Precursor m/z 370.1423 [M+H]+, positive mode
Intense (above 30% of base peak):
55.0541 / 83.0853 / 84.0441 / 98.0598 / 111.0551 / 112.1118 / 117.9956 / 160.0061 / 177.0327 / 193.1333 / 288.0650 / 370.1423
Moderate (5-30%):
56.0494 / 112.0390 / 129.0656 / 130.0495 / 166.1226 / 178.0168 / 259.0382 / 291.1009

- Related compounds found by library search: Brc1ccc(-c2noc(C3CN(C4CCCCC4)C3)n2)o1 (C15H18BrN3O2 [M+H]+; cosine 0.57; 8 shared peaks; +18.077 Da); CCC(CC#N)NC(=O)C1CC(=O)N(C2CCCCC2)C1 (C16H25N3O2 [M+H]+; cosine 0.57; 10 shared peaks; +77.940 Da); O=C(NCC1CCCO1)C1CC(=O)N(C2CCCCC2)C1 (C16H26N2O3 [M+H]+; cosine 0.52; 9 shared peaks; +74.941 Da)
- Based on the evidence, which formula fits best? C16H23N3O5S
- MS2 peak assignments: 288.0650 C10H14N3O5S+; 193.1333 C11H17N2O+; 112.1118 C7H14N+; 111.0551 C5H7N2O+; 55.0541 C4H7+
- Which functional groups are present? amide, lactam, sulfonamide
- Translate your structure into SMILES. Cc1noc(C)c1S(=O)(=O)NC(=O)C1CC(=O)N(C2CCCCC2)C1
- Which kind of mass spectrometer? Orbitrap ID-X
- Energy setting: stepped or merged NCE 20/30/60
